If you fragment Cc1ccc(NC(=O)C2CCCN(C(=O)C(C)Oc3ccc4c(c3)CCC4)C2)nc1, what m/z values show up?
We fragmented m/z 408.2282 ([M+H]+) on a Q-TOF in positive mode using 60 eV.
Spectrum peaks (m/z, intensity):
84.082 / 61 [C5H10N+] | 91.055 / 28 [C7H7+] | 92.051 / 33 [C6H6N+] | 105.071 / 37 [C8H9+] | 108.069 / 51 [C6H8N2+] | 109.077 / 100 [C6H9N2+] | 112.077 / 58 [C6H10NO+] | 115.055 / 60 [C9H7+] | 117.071 / 63 [C9H9+] | 133.102 / 23 [C10H13+] |
138.092 / 30 [C8H12NO+] | 161.097 / 88 [C11H13O+]
